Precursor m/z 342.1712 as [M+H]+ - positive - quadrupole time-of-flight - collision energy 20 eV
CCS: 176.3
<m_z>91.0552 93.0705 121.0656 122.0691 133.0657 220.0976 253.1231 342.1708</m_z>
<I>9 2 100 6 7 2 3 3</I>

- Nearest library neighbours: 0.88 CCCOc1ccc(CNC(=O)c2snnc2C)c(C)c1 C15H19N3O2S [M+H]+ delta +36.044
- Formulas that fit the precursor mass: C20H23NO4 (+3.6 ppm), C13H20FN7O3 (+8.1 ppm), C17H25ClFN3O (-9.1 ppm), C13H28FN3O2S2 (+9.5 ppm), C14H28FNO5S (-9.7 ppm); 40 CHNOPSFCl formulas within 10 ppm
- Provide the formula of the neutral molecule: C20H23NO4
- What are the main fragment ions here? 133.0657 C9H9O+; 121.0656 C8H9O+; 91.0552 C7H7+
- Which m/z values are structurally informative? 91.0552 = benzyl/tropylium
- Present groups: amide; alcohol; methoxy; benzene ring
- Name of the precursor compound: N-(2-hydroxyethyl)-N-[(2-methoxyphenyl)methyl]-3,4-dihydro-1H-2-benzopyran-1-carboxamide
- Output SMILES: COc1ccccc1CN(CCO)C(=O)C1OCCc2ccccc21
